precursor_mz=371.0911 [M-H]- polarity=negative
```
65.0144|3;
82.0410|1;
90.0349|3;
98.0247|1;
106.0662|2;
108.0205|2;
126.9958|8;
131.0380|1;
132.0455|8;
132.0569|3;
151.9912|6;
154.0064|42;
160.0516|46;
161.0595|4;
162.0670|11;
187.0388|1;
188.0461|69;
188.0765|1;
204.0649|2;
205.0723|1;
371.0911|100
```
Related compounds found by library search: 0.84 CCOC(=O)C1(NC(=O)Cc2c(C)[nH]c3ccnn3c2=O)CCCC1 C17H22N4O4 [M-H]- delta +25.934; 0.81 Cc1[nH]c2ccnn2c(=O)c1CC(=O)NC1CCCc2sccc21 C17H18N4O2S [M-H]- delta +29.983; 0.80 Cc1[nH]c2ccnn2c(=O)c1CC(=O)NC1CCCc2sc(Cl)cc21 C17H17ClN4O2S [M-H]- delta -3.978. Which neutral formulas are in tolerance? C12H18ClN8O2P (+1.3 ppm), C18H17ClN4O3 (-1.5 ppm), C12H17F4N4O3P (+2.5 ppm); 69 CHNOPSFCl formulas within 5 ppm. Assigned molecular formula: C18H17ClN4O3. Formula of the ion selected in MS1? C18H16ClN4O3-. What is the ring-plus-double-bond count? 12. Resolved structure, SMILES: Cc1nc2cc[nH]n2c(=O)c1CC(=O)NC1CCOc2c(Cl)cccc21. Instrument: Orbitrap ID-X. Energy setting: merged NCE 20/45/60.
